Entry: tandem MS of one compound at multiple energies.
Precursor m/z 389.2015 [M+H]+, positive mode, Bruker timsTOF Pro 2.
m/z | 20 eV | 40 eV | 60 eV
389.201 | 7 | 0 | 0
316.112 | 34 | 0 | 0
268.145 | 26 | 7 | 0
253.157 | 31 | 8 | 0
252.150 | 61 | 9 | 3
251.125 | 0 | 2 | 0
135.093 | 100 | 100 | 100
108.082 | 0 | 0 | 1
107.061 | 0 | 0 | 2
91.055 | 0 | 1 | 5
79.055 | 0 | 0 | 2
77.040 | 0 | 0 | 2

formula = C20H28N4O2S
smiles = CCN(CC)S(=O)(=O)c1ccc2c(c1)CCN2Cc1cc2n(n1)CCCC2
